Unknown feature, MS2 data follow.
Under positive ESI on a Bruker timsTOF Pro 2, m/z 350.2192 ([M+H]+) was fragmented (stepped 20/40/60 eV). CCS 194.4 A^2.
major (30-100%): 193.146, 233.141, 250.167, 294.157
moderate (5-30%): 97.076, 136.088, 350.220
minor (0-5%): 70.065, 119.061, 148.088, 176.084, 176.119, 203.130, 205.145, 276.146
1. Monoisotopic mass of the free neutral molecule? 349.2114
2. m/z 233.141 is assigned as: C12H17N4O+
3. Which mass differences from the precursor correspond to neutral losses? C4H8 (butene) to 294.157; C5H8O2 (C5H8O2 (Boc group as isobutene + CO2)) to 250.167
4. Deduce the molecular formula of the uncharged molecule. C17H27N5O3
5. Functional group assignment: amide; tertiary amine; aniline nitrogen; carbamate; pyridine; piperazine
6. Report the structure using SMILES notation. c1cc(N2CCN(C)CC2)cnc1NC(=O)CNC(=O)OC(C)(C)C
